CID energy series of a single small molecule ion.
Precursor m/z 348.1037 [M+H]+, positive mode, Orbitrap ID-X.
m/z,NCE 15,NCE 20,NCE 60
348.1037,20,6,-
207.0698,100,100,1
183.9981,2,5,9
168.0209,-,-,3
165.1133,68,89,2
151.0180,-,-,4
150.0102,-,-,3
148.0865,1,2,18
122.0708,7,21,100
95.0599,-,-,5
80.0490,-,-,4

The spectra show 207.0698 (C9H11N4S+) as the strongest signal at low energy, with 122.0708 (C6H8N3+) taking its place at high energy.
Q: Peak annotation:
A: 207.0698 C9H11N4S+; 165.1133 C8H13N4+; 148.0865 C8H10N3+; 122.0708 C6H8N3+
Q: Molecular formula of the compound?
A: C16H18ClN5S
Q: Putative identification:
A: N-(4-chloro-2-methylphenyl)-4-(2-pyrimidinyl)-1-piperazinecarbothioamide
Q: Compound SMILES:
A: Cc1cc(Cl)ccc1NC(=S)N1CCN(c2ncccn2)CC1
